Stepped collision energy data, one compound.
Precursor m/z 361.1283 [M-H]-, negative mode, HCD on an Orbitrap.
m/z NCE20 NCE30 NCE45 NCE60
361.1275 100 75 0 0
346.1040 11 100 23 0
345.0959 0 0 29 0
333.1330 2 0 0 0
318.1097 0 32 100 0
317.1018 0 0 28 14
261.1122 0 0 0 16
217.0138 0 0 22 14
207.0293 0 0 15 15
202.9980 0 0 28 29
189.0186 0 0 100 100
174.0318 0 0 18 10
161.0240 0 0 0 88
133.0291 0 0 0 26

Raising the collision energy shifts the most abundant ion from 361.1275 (C19H21O7-) to 189.0186 (C10H5O4-).
FRAGMENTS: 346.1040 C18H18O7-; 345.0959 C18H17O7-; 318.1097 C17H18O6-; 317.1018 C17H17O6-; 261.1122 C15H17O4-; 217.0138 C11H5O5-; 189.0186 C10H5O4-; 174.0318 C10H6O3-
FORMULA: C19H22O7
NAME: CU-CPT22
SMILES: CCCCCCOC(=O)c1cc(=O)c(O)c2c(O)c(O)c(OC)cc2c1
